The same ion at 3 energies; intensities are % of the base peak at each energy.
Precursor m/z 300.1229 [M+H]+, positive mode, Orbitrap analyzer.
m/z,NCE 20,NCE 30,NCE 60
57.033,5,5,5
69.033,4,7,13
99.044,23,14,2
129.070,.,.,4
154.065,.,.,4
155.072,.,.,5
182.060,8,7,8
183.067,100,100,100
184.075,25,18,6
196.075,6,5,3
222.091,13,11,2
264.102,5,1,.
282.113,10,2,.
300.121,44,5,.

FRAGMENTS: 222.091 C15H12NO+, 184.075 C12H10NO+, 183.067 C12H9NO+, 99.044 C5H7O2+, 69.033 C4H5O+
FORMULA: C17H17NO4
SMILES: c1cccc2c1Oc1ccccc1N2C1COCC(O)C1O
